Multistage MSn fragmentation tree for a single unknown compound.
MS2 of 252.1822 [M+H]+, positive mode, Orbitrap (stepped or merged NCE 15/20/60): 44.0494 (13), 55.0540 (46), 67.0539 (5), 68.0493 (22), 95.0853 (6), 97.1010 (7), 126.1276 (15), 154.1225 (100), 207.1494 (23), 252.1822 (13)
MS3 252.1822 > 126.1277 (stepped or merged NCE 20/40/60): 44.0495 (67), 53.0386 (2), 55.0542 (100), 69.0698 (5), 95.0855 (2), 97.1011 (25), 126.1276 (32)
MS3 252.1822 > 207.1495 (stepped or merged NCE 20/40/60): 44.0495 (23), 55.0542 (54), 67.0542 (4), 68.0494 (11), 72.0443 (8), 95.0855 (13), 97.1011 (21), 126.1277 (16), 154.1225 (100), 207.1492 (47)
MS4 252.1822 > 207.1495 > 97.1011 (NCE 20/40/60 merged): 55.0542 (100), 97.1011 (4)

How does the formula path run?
C12H22N5O+ -(C4H6N4O)-> C8H16N+
formula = C12H21N5O
smiles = C1(CNC(=O)Cn2cc(CN)nn2)CCCCC1
